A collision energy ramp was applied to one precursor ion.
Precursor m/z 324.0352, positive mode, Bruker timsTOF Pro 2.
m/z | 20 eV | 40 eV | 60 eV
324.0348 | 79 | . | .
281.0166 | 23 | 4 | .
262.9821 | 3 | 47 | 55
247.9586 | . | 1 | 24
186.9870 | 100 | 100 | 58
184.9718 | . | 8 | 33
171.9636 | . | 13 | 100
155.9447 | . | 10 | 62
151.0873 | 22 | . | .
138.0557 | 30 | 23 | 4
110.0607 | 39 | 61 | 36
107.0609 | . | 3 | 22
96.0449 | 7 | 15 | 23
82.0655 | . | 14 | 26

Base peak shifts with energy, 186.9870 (C6H8BrN2+) first, then 171.9636 (C5H5BrN2+) at the top of the ramp.
ADDUCT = [M+H]+
FRAGMENTS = 186.9870 C6H8BrN2+, 184.9718 C6H6BrN2+, 171.9636 C5H5BrN2+, 155.9447 C5H3BrN+, 151.0873 C8H11N2O+, 138.0557 C7H8NO2+, 110.0607 C6H8NO+, 107.0609 C6H7N2+
FORMULA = C13H14BrN3O2
SMILES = Cc1noc(C)c1CC(=O)N(C)c1ncccc1Br
